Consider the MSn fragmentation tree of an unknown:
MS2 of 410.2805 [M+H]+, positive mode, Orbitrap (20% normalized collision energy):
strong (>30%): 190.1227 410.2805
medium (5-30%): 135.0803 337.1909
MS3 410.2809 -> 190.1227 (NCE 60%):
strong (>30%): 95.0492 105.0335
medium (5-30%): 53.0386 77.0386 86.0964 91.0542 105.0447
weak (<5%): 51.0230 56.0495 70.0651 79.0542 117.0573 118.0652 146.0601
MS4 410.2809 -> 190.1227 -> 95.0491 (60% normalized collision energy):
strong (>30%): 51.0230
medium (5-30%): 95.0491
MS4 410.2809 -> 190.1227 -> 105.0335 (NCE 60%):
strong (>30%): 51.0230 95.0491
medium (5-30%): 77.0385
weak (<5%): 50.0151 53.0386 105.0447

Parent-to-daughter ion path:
C25H36N3O2+ -(C13H20N2O)-> C12H16NO+ -(C6H9N)-> C6H7O+
C25H36N3O2+ -(C13H20N2O)-> C12H16NO+ -(C5H11N)-> C7H5O+
Formula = C25H35N3O2
Smiles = CCN(CC)Cc1ccc(C(=O)N(CCc2ccccc2OC)C2CCNC2)cc1
